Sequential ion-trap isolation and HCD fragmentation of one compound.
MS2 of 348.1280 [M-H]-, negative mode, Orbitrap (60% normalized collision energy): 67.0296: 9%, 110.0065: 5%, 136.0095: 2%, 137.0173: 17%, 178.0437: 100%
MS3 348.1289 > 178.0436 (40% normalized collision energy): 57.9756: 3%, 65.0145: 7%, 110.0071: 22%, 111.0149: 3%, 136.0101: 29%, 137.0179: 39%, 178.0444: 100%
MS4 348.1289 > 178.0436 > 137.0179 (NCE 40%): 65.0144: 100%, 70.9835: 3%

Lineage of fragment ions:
C19H18N5S- -(C11H10N2)-> C8H8N3S- -(C2H3N)-> C6H5N2S-
Formula	C19H19N5S
Smiles	Cc1nc(NCc2ccccc2Cn2ccnc2)c2c(C)csc2n1
